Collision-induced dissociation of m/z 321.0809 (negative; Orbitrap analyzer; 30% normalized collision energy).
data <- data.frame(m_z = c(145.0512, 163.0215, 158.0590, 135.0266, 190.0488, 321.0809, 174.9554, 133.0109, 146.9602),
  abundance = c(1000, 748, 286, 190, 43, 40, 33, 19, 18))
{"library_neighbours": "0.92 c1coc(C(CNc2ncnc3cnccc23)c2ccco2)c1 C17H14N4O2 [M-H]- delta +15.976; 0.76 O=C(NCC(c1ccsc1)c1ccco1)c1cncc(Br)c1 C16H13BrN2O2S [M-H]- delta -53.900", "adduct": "[M-H]-", "formula": "C17H14N4OS", "fragments": "163.0215 C9H7OS-, 158.0590 C8H6N4-, 145.0512 C7H5N4-", "smiles": "c1ccc2c(NCC(c3ccsc3)c3ccco3)ncnc2n1"}
